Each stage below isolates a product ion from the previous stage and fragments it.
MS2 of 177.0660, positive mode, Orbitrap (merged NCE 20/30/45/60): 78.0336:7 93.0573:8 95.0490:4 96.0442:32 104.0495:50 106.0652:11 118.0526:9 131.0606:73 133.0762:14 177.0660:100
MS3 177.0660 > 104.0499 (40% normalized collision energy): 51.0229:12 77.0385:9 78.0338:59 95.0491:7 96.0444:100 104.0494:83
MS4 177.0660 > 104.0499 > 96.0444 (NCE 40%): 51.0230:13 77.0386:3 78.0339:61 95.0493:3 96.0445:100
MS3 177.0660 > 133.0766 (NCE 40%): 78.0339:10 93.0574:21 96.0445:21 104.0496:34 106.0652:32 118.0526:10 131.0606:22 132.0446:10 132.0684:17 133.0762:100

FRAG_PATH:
C9H9N2O2+ -(CO2)-> C8H9N2+
Q: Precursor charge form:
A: [M+H]+
Q: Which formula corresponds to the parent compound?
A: C9H8N2O2
Q: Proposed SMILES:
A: c1(CC(=O)O)cnn2ccccc12
